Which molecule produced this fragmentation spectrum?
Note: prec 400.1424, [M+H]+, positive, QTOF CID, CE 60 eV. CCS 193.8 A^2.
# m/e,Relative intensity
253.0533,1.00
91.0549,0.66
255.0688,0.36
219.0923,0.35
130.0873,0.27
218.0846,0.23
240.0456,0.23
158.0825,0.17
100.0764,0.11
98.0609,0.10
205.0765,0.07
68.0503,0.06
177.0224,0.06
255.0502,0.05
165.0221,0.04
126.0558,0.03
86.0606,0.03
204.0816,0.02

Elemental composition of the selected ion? C21H23ClN3O3+. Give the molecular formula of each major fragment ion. 255.0688 C15H12ClN2+; 253.0533 C15H10ClN2+; 219.0923 C15H11N2+; 218.0846 C15H10N2+; 158.0825 C7H12NO3+; 130.0873 C6H12NO2+; 100.0764 C5H10NO+; 91.0549 C7H7+. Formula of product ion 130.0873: C6H12NO2+. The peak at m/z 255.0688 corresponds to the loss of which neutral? C6H11NO3. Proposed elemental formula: C21H22ClN3O3. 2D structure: COC1CC(C(=O)O)N(Cc2nc3cc(Cl)ccc3n2Cc2ccccc2)C1.
